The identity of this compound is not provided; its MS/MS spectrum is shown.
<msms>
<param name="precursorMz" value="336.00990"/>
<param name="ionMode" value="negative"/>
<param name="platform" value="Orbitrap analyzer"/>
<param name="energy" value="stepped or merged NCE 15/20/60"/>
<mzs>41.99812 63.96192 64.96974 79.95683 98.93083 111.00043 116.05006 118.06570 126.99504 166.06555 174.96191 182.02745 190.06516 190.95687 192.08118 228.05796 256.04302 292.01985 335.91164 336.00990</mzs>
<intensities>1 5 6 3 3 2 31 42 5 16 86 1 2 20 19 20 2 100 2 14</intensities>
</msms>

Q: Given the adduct [M-H]-, what is the neutral mass? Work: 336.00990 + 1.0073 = 337.0172 Da.
Neutral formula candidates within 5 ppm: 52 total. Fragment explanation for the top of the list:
C12H14F2NO2PS2 0.0 ppm, 92%
C14H12NO5PS -0.6 ppm, 99%
C15H12ClNO4S -1.1 ppm, 100%
The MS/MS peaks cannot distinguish C15H12ClNO4S from C14H12NO5PS. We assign C15H12ClNO4S (-1.1 ppm error, RDBE 10).
Fragment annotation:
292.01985 C14H11ClNO2S-, loss of carbon dioxide (CO2)
174.96191 C6H4ClO2S-, loss of C9H7NO2
118.06570 C8H8N-, loss of C7H3ClO4S
116.05006 C8H6N-, loss of C7H5ClO4S
64.96974 HO2S-, loss of C15H10ClNO2
63.96192 O2S-, loss of C15H11ClNO2
Substructure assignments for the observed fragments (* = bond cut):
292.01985 *c1cccc2c1N(S(=O)(=O)c1ccccc1Cl)CC2
174.96191 *S(=O)(=O)c1ccccc1Cl
118.06570 *c1cccc2c1N(*)CC2
116.05006 *c1cccc2c1N(*)CC2
Note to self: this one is O=C(O)c1cccc2c1N(S(=O)(=O)c1ccccc1Cl)CC2, C15H12ClNO4S.
